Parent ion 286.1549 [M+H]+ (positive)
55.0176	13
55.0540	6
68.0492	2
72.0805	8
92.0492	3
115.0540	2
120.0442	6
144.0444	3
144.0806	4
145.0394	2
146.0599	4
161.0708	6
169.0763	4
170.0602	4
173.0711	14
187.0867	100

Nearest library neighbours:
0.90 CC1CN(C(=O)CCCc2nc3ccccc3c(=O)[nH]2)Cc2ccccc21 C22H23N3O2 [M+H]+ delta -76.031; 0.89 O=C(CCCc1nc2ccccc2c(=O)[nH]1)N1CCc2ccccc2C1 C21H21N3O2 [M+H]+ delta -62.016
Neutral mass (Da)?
285.1477
What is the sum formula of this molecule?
C16H19N3O2
Formula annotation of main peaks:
187.0867 C11H11N2O+; 173.0711 C10H9N2O+; 170.0602 C11H8NO+; 169.0763 C11H9N2+; 161.0708 C9H9N2O+; 72.0805 C4H10N+; 55.0540 C4H7+; 55.0176 C3H3O+
Functional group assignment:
amide; benzene ring; pyrimidine
Elucidated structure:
CC1CC1NC(=O)CCCc1nc2ccccc2c(=O)[nH]1
Instrument:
Orbitrap ID-X
CE:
NCE 60
